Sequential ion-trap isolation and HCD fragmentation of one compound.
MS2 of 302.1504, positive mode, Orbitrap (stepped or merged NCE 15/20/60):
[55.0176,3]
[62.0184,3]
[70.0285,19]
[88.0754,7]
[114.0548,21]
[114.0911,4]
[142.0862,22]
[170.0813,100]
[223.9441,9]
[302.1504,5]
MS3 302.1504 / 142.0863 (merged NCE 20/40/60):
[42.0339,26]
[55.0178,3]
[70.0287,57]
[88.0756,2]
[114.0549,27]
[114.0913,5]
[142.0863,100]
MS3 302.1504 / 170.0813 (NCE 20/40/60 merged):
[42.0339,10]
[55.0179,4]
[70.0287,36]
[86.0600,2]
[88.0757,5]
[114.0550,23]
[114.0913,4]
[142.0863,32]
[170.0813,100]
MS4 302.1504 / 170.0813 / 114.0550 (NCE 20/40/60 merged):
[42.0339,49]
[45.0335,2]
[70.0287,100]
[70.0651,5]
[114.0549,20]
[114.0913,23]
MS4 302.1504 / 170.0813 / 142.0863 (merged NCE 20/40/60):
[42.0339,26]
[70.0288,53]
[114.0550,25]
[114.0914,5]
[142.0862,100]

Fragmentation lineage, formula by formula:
C16H20N3O3+, minus C9H8N2O gives C7H12NO2+
Ionized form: [M+H]+
Predicted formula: C16H19N3O3
Which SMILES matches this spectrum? o1nc(-c2ccccc2C)nc1CCC(=O)N1CCOCC1
